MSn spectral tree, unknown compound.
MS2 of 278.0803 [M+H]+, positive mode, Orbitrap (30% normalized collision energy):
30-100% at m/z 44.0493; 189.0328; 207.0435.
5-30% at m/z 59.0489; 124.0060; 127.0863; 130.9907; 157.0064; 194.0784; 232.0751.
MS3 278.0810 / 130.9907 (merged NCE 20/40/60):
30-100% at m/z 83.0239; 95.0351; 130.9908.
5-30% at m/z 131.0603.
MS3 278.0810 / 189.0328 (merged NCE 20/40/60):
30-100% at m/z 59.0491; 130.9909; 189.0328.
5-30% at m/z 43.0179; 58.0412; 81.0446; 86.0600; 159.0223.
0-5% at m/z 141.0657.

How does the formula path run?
C9H16N3O5S+, minus C6H13NO3 gives C3H3N2O2S+
C9H16N3O5S+, minus C3H7NO2 gives C6H9N2O3S+
1. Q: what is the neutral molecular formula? C9H15N3O5S
2. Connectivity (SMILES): C(Cn1cc(S(=O)(=O)N(C)CC(=O)O)cn1)OC
